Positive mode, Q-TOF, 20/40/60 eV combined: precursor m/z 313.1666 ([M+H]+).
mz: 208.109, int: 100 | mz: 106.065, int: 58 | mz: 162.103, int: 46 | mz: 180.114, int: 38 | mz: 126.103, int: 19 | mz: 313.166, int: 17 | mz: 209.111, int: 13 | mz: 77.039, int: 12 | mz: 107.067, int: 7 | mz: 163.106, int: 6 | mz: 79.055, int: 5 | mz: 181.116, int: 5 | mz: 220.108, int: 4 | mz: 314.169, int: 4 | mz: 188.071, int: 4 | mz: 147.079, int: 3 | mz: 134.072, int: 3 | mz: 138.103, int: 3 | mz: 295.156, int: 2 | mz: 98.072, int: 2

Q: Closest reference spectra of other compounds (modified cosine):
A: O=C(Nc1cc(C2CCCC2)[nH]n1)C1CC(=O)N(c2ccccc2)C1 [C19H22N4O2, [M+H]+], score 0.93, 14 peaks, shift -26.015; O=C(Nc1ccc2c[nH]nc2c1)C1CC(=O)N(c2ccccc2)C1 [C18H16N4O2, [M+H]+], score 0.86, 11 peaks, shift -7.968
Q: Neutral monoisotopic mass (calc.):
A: 312.1586
Q: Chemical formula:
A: C17H20N4O2
Q: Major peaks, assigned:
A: 220.108 C11H14N3O2+; 208.109 C10H14N3O2+; 180.114 C9H14N3O+; 162.103 C9H12N3+; 126.103 C6H12N3+; 106.065 C7H8N+; 79.055 C6H7+; 77.039 C6H5+
Q: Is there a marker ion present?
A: 77.039 = phenyl
Q: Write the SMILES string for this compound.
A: CCc1[nH]nc(NC(=O)C2CC(=O)N(c3ccccc3)C2)c1C
Q: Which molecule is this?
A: N-(5-ethyl-4-methyl-1H-pyrazol-3-yl)-5-oxo-1-phenylpyrrolidine-3-carboxamide
